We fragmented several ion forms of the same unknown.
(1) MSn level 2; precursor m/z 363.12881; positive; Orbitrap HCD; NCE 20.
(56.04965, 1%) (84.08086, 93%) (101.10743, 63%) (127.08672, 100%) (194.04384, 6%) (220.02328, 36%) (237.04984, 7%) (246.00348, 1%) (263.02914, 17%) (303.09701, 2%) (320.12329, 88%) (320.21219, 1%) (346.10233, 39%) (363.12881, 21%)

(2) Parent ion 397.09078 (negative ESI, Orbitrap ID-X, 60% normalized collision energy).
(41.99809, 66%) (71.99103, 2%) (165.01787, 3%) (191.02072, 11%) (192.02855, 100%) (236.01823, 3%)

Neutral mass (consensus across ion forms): 362.1215 from 363.12881 as [M+H]+; 362.1214 from 397.09078 as [M+Cl]-
FORMULA: C17H19FN4O2S
FRAGMENTS: from the [M+Cl]- precursor, 192.02855 C10H7FNS-; 191.02072 C10H6FNS-; 41.99809 CNO-
SMILES: NC(=O)Nc1cc(-c2cccc(F)c2)sc1C(=O)NC1CCCNC1
